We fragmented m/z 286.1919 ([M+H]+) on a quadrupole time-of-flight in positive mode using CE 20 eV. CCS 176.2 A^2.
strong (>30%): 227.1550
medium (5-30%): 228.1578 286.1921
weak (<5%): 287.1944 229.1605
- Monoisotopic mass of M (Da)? 285.1841
- Formula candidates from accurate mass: C9H25ClFN7 (+0.8 ppm), C17H23N3O (+1.8 ppm), C7H24FN9S (-4.6 ppm); 10 CHNOPSFCl formulas within 10 ppm
- Neutral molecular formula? C17H23N3O
- What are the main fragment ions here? 227.1550 C15H19N2+
- Functional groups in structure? amide; secondary amine; nitrile; benzene ring
- Structural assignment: N#Cc1ccc(CNC(CC(N)=O)C2CCCCC2)cc1
- Can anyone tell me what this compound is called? 3-{[(4-cyanophenyl)methyl]amino}-3-cyclohexylpropanamide
